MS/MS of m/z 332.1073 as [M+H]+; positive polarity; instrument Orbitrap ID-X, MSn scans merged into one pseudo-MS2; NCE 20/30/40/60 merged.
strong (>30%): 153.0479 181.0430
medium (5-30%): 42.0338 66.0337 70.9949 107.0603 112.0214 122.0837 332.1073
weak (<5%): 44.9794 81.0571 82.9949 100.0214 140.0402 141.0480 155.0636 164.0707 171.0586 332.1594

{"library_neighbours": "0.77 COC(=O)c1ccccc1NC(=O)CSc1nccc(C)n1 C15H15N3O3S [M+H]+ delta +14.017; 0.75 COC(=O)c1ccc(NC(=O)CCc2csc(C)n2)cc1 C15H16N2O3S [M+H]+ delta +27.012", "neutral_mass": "331.0991", "formula": "C16H17N3O3S", "precursor_ion": "C16H18N3O3S+", "groups": "ester; amide; methoxy; thioether; benzene ring; pyrimidine", "smiles": "COC(=O)c1cccc(NC(=O)CSc2cc(C)nc(C)n2)c1"}
